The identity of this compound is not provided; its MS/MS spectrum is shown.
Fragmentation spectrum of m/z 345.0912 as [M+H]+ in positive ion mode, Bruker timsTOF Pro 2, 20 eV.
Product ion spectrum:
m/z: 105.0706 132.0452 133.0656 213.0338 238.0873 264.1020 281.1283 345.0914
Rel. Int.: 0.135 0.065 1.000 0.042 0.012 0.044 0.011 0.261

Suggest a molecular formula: C17H16N2O4S
Connectivity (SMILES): O=S(=O)(Cc1noc2ccccc12)NC1COc2ccccc2C1
